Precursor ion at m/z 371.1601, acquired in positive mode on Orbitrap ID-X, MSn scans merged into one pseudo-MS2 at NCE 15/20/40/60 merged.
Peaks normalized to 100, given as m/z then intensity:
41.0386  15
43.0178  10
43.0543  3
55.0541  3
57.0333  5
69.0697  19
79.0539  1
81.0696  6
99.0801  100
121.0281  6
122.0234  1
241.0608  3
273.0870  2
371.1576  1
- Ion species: [M+H]+
- What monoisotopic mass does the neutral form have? 370.1529
- Which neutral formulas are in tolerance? C20H22N2O5 (-0.1 ppm), C15H25F3N2O3S (-2.6 ppm), C13H25ClF2N6S (+2.8 ppm), C21H23FN2OS (+3.5 ppm), C18H27O6P (-4.6 ppm); 41 CHNOPSFCl formulas within 5 ppm
- Chemical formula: C20H22N2O5
- MS2 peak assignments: 99.0801 C6H11O+; 81.0696 C6H9+; 69.0697 C5H9+; 43.0178 C2H3O+; 41.0386 C3H5+
- Canonical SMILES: COC(=O)c1ccc(NC(=O)c2ccnc(OCC3CCOCC3)c2)cc1
